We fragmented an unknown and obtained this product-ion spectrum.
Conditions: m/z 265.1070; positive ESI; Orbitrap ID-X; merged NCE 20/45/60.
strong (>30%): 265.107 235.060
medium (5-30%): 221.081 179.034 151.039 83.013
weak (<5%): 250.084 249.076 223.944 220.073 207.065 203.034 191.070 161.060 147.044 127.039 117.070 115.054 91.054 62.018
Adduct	[M+H]+
Formula	C14H16O5
Smiles	O=c1oc2c(OC)c(OC)cc(C)c2c(OC)c1C
Name	4,7,8-trimethoxy-3,5-dimethylchromen-2-one
